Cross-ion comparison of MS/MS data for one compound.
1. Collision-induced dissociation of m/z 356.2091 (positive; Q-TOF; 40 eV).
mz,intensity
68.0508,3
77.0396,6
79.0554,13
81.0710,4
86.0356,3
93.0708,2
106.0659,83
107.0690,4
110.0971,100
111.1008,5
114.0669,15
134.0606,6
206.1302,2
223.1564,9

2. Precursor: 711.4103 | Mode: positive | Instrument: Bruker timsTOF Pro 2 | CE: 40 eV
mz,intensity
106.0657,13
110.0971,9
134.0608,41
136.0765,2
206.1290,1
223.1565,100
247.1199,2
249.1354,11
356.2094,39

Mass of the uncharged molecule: 355.2018 from 356.2091 as [M+H]+, 355.2015 from 711.4103 as [2M+H]+.
Give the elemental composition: C19H25N5O2. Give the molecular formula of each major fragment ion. from the [M+H]+ precursor, 223.1564 C11H19N4O+; 114.0669 C4H8N3O+; 110.0971 C7H12N+; 106.0659 C7H8N+; 79.0554 C6H7+. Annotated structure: CCn1c(C2C(C3CC3)CCN2C(=O)c2[nH]ccc2C2CC2)n[nH]c1=O.
